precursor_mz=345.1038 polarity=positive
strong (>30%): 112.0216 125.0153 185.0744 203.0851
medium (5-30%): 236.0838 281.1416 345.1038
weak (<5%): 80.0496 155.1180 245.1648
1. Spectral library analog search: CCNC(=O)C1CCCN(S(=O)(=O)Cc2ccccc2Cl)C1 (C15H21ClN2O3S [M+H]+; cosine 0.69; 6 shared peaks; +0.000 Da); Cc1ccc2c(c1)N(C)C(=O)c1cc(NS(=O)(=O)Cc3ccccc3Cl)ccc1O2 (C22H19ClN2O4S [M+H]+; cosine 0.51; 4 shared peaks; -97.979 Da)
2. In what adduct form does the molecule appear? [M+H]+
3. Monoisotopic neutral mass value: 344.0961
4. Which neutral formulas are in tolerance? C14H18F5O2P (+0.2 ppm), C15H21ClN2O3S (+1.1 ppm), C12H22ClFN2O4S (-2.2 ppm), C13H20N4O3S2 (-3.4 ppm), C13H26ClO4PS (-3.7 ppm); 50 CHNOPSFCl formulas within 5 ppm
5. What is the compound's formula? C15H21ClN2O3S
6. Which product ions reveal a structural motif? 125.0153 = chlorobenzyl
7. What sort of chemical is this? Piperidinecarboxylic acids and derivatives
8. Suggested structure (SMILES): CN(C)C(=O)C1CCN(S(=O)(=O)Cc2ccc(Cl)cc2)CC1
9. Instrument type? Orbitrap ID-X
10. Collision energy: 15% (normalized)
